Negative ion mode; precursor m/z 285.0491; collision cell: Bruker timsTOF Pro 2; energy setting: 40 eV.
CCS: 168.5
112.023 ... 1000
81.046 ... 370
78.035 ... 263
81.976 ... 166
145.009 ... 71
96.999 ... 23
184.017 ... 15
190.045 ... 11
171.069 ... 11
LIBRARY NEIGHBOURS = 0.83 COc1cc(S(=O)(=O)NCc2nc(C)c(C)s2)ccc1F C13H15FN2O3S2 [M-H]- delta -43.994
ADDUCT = [M-H]-
CANDIDATE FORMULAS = C17H12ClFO (+1.1 ppm), C10H14N4O2S2 (+2.0 ppm), C14H13ClF2O2 (-2.9 ppm), C20H11Cl (+5.1 ppm); 48 CHNOPSFCl formulas within 10 ppm
FORMULA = C10H14N4O2S2
FRAGMENTS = 145.009 C4H5N2O2S-, 112.023 C5H6NS-, 81.046 C4H5N2-
GROUPS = sulfonamide; pyrazole; thiazole
SMILES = Cc1nc(CNS(=O)(=O)c2cnn(C)c2)sc1C
